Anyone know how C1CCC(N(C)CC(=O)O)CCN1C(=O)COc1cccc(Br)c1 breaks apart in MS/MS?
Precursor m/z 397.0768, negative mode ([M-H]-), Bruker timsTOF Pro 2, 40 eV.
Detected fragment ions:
#m/z;height [%];Ion
78.9193;22;Br-
170.9451;100;C6H4BrO-
185.1293;45;C9H17N2O2-
397.0796;3;C17H22BrN2O4-
CCS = 185.8
